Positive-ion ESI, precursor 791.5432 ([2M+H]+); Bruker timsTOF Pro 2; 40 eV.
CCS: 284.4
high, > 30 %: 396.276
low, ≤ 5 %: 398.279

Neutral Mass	395.2685
Formula	C23H33N5O
Fragments	396.276 C23H34N5O+
